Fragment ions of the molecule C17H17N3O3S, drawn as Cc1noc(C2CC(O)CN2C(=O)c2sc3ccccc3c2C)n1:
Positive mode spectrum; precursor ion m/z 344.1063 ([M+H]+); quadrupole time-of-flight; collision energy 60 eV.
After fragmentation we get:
mass/charge:
103.055, 115.055, 147.027, 175.022
Intensity:
130, 63, 999, 569
CCS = 176.5
